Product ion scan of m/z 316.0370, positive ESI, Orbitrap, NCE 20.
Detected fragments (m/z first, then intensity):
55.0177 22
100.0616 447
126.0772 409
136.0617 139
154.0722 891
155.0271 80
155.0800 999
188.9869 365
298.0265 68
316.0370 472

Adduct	[M+H]+
Formula	C11H11Cl2N5O2
Name	2-(2,4-dichlorophenoxy)-N-(2-methyl-2H-tetrazol-5-yl)propanamide
Smiles	CC(Oc1ccc(Cl)cc1Cl)C(=O)Nc1nnn(C)n1
